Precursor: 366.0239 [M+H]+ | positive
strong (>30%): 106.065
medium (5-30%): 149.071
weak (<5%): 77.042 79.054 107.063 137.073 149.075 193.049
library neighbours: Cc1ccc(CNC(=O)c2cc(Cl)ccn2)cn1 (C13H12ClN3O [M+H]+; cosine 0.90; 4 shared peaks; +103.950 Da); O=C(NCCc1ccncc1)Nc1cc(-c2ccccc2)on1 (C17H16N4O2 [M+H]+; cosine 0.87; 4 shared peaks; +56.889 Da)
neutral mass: 365.0175
formula: C15H13BrFN3O2
fragments: 149.071 C8H9N2O+, 106.065 C7H8N+, 79.054 C6H7+
rdbe: 10
smiles: NC(=O)Nc1ccc(CNC(=O)c2cc(F)ccc2Br)cc1
instrument: Bruker timsTOF Pro 2
collision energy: 40 eV
ccs: 176.3
